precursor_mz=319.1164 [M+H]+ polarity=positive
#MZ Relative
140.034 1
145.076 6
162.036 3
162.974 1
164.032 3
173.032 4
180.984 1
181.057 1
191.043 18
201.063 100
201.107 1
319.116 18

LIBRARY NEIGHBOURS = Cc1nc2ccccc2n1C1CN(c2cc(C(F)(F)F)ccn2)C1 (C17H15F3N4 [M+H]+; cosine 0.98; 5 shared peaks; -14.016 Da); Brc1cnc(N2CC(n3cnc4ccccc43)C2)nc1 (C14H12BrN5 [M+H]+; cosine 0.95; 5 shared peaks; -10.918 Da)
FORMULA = C16H13F3N4
FRAGMENTS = 201.063 C9H8F3N2+, 173.032 C7H4F3N2+, 145.076 C9H9N2+
SMILES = FC(F)(F)c1cccc(N2CC(n3cnc4ccccc43)C2)n1
INSTRUMENT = Orbitrap ID-X
COLLISION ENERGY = NCE 30%
